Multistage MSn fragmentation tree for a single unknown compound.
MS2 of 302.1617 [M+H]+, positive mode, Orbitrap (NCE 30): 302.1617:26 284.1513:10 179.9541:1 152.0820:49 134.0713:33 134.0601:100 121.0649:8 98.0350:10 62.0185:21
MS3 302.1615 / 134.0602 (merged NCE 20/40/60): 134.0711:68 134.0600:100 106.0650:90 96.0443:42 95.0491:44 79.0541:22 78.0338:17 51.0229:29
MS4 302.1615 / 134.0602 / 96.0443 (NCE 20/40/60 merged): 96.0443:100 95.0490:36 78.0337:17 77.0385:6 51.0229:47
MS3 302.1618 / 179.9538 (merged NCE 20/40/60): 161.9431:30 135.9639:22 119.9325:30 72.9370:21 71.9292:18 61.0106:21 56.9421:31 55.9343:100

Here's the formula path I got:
C15H20N5O2+, minus C7H12N4O gives C8H8NO+, minus C3H2 gives C5H6NO+
Question: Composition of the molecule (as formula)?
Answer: C15H19N5O2
Question: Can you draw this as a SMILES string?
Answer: CCc1cnccc1C(=O)NCC1CCC(c2ncn[nH]2)O1
